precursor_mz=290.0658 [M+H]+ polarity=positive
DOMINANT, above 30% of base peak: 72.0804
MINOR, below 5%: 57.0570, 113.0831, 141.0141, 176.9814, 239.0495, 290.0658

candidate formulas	C12H13F2NO3S (+0.4 ppm), C12H11ClF3N3 (-2.9 ppm), C7H14ClF2N5OS (+3.3 ppm), C13H6F3N5 (+3.4 ppm); 24 CHNOPSFCl formulas within 5 ppm
formula	C12H13F2NO3S
fragments	176.9814 C6H3F2O2S+, 72.0804 C4H10N+
smiles	CN(C(=O)CS(=O)(=O)c1cc(F)ccc1F)C1CC1
instrument	Orbitrap ID-X
collision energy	20% (normalized)
